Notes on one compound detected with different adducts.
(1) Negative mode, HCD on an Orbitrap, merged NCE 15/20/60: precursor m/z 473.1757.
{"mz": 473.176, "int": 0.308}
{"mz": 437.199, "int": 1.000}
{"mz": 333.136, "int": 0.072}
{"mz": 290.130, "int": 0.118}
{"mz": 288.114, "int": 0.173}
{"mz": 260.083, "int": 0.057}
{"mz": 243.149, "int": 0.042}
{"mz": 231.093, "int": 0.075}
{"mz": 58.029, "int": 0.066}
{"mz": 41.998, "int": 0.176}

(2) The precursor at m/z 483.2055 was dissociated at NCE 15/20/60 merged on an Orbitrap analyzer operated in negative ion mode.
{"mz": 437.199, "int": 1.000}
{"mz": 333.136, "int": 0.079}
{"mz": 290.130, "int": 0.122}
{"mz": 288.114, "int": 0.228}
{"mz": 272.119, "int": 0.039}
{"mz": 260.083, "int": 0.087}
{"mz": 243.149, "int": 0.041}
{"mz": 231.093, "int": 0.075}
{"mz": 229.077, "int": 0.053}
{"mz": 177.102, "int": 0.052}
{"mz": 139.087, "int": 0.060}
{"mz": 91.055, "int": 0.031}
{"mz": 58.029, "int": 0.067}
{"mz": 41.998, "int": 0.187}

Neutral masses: 438.2063 from 473.1757 as [M+Cl]-; 438.2073 from 483.2055 as [M+HCOO]-.
Question: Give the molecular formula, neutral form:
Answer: C24H27FN4O3
Question: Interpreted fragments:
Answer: from the [M+Cl]- precursor, 437.199 C24H26FN4O3-; 243.149 C15H19N2O-; 58.029 C2H4NO-; 41.998 CNO-
Question: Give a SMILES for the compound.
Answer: O=C(CN1CCC2(CC1)NC(=O)N(Cc1ccc(F)cc1)C2=O)NCCc1ccccc1
